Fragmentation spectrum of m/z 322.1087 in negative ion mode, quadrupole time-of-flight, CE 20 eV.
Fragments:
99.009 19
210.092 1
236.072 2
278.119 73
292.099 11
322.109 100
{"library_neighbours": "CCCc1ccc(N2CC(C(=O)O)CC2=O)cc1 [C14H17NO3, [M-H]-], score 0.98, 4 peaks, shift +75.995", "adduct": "[M-H]-", "formula": "C19H17NO4", "fragments": "292.099 C18H14NO3-; 278.119 C18H16NO2-; 99.009 C4H3O3-", "groups": "carboxylic acid; lactam; benzene ring", "smiles": "O=C(O)C1CC(=O)N(c2cccc(-c3ccc4c(c3)CCO4)c2)C1"}
